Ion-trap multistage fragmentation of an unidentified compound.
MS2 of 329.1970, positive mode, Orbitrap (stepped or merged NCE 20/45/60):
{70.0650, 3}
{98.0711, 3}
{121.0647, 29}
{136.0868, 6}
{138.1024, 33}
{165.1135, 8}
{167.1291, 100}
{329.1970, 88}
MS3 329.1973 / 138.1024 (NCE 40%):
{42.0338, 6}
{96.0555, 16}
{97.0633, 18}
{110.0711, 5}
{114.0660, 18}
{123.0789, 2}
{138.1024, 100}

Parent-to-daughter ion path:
C18H25N4O2+, minus C11H13NO2 gives C7H12N3+
Which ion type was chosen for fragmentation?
[M+H]+
Molecular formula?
C18H24N4O2
Deduced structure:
COc1ccc(CCC(=O)N2CCCC(c3n[nH]c(C)n3)C2)cc1
Title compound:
3-(4-METHOXYPHENYL)-1-[3-(5-METHYL-4H-1,2,4-TRIAZOL-3-YL)PIPERIDIN-1-YL]PROPAN-1-ONE
